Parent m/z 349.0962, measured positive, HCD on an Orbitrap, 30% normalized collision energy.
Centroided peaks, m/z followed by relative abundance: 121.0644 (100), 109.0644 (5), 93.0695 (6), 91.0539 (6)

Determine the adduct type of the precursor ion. [M+H]+
Monoisotopic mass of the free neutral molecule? 348.0892
Any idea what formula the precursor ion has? C15H17N4O4S+
Fragment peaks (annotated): 121.0644 C8H9O+; 93.0695 C7H9+; 91.0539 C7H7+
Peak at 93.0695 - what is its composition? C7H9+
Neutral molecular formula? C15H16N4O4S
Double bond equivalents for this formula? 10
Which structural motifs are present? methoxy; benzene ring; pyrazole; pyrimidine
SMILES: c1(S(C)(=O)=O)nn(C)c2ncn(Cc3ccccc3OC)c(=O)c12
